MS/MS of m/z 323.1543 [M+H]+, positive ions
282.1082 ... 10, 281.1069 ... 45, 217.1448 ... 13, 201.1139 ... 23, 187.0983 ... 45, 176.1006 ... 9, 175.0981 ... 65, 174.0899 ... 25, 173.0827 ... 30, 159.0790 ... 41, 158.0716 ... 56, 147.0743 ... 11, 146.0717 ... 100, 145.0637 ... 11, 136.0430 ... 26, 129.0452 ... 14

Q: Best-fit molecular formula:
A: C15H22N4O2S
Q: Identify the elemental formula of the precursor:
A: C15H23N4O2S+
Q: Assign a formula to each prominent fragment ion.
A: 281.1069 C12H17N4O2S+, 187.0983 C10H11N4+, 175.0981 C9H11N4+, 158.0716 C9H8N3+, 146.0717 C8H8N3+
Q: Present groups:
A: sulfone; tertiary amine; benzene ring; pyrimidine
Q: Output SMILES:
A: CC(C)N(CCS(C)(=O)=O)Cc1nc(N)c2ccccc2n1
Q: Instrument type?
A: Bruker timsTOF Pro 2
Q: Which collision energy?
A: 40 eV
Q: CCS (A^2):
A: 171.1
